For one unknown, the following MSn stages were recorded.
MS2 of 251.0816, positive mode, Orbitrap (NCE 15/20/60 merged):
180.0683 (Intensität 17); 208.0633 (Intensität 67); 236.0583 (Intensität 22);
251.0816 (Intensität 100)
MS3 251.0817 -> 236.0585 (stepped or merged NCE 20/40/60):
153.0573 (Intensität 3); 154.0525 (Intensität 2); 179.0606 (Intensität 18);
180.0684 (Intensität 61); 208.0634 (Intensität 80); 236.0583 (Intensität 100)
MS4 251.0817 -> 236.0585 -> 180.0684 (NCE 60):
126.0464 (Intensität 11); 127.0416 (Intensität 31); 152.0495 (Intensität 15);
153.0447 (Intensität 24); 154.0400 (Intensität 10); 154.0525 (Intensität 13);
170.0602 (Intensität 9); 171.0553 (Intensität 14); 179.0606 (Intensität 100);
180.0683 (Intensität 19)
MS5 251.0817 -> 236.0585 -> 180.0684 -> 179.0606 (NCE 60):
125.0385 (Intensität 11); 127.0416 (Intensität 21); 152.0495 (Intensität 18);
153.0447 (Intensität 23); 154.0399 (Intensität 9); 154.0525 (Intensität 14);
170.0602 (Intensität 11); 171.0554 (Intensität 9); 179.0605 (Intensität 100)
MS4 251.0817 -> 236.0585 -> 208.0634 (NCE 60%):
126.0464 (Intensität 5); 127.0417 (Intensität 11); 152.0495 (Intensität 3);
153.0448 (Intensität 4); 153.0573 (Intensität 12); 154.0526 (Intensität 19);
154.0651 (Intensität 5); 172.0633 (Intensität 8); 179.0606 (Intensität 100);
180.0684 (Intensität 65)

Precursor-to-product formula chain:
C15H11N2O2+ -(CH3)-> C14H8N2O2+ -(C2O2)-> C12H8N2+ -(H)-> C12H7N2+
C15H11N2O2+ -(CH3)-> C14H8N2O2+ -(CO)-> C13H8N2O+
Adduct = [M+H]+
Formula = C15H10N2O2
Class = Indolonaphthyridine alkaloids
Name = 9-Methoxycanthin-6-one
Smiles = COc1ccc2c3ccnc4ccc(=O)n(c2c1)c43
Main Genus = Eurycoma
